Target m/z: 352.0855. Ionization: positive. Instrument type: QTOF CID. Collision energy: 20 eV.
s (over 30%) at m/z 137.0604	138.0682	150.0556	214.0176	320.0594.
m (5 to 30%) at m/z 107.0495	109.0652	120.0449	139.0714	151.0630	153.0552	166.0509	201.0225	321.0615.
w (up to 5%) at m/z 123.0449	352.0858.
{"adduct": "[M+H]+", "neutral_losses": "CH4O (methanol) to 320.0594", "formula": "C16H17NO6S", "name": "methyl 3-(2,5-dimethoxybenzenesulfonamido)benzoate", "smiles": "COC(=O)c1cccc(NS(=O)(=O)c2cc(OC)ccc2OC)c1"}
